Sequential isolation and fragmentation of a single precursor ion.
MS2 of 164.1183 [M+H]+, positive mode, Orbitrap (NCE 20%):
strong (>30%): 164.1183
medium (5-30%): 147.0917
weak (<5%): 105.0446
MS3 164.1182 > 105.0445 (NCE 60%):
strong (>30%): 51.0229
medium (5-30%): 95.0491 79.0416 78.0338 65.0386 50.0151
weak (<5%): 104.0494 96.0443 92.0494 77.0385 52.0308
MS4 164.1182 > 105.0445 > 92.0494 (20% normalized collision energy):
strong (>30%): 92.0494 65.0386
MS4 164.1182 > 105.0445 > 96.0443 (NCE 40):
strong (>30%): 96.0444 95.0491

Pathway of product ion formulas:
C9H14N3+ -(C3H9N)-> C6H5N2+
{"formula": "C9H13N3", "smiles": "NC1CCN(c2cccnc2)C1"}
